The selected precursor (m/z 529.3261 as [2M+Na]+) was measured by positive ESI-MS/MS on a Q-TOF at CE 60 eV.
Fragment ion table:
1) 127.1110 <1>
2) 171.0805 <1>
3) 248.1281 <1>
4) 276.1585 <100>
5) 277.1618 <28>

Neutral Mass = 253.1678
Formula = C14H23NO3
Precursor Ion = C28H46N2NaO6+
Groups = ester; amide; methoxy
Smiles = COC(=O)C1(NC(=O)C2CCC2)CCCCCC1
Name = methyl 1-cyclobutaneamidocycloheptane-1-carboxylate
